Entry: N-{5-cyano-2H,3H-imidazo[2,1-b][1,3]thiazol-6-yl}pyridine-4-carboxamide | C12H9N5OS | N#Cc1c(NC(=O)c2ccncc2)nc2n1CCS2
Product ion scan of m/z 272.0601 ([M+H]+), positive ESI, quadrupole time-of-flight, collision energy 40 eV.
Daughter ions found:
mz,intensity
79.042,100
78.035,34
80.050,28
106.029,27
254.050,19
193.018,19
166.031,9
121.981,9
Collision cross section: 166.7
